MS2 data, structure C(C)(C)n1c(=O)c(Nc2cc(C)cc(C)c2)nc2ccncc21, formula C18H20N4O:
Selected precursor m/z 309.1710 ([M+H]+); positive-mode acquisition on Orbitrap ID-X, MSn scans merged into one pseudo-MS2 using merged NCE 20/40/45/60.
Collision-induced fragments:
54.0338 [4]  81.0446 [15]  93.0446 [3]  108.0555 [2]  136.0503 [100]  146.0347 [2] [C7H4N3O+]  224.1182 [2]  267.1241 [100] [C15H15N4O+]  309.1709 [38] [C18H21N4O+]
